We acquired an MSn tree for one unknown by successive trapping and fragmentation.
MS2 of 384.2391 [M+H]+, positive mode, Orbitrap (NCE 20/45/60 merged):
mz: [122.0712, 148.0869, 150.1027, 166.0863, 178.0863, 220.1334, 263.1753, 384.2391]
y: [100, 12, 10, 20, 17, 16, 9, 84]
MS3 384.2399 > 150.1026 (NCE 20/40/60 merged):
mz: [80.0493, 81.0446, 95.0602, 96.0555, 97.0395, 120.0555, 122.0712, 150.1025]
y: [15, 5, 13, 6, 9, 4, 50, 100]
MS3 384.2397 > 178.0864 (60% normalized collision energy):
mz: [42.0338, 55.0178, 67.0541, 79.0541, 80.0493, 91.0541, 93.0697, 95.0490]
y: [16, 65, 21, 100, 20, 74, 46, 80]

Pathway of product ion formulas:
C21H30N5O2+ -(C13H18N2O2)-> C8H12N3+
C21H30N5O2+ -(C11H18N4)-> C10H12NO2+
{"formula": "C21H29N5O2", "smiles": "O=C1C2C3CCC(C3)C2C(=O)N1CCCCN1CCN(c2ncccn2)CC1", "name": "Tandospirone"}
